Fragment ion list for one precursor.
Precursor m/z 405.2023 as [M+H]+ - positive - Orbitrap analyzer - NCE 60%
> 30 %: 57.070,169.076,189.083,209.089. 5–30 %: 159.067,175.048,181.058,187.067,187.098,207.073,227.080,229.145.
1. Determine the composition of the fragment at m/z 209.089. C11H11F2N2+
2. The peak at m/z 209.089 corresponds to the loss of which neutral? C9H13FN4
3. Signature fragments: 57.070 = butyl cation
4. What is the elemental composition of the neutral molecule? C20H23F3N6
5. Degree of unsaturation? 11
6. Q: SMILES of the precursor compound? CC(C)(C)c1ccc2nnc(C3CCN(c4ncccc4C(F)(F)F)CC3)n2n1
